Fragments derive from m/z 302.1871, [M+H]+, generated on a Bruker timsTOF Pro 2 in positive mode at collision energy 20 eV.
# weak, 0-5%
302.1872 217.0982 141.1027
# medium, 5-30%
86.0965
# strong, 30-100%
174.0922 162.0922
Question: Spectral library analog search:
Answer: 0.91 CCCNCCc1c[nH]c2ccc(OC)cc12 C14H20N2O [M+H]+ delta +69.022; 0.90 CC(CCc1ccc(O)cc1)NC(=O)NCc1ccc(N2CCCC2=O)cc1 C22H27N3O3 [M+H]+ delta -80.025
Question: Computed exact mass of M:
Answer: 301.1790
Question: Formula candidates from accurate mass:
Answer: C10H23N9S (+0.4 ppm), C14H24FN3O3 (-1.1 ppm), C17H23N3O2 (+2.6 ppm), C12H21F2N7 (-9.4 ppm); 15 CHNOPSFCl formulas within 10 ppm
Question: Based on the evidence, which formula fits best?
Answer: C17H23N3O2
Question: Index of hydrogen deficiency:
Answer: 8
Question: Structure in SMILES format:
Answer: O=C(NCc1ccc(N2CCCC2=O)cc1)NC1CCCC1
